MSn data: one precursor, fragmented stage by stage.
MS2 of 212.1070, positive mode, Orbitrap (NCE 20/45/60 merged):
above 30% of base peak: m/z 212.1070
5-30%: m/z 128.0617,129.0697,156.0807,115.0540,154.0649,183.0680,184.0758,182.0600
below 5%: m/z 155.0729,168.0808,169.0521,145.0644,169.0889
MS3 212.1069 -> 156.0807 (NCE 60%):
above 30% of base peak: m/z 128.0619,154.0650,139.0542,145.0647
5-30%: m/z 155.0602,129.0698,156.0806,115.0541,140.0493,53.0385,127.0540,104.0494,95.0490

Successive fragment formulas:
C14H14NO+ -(C3H4O)-> C11H10N+
{"adduct": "[M+H-H2O]+", "formula": "C14H15NO2", "smiles": "CCn1cc(-c2ccccc2)c(C(=O)O)c1C"}
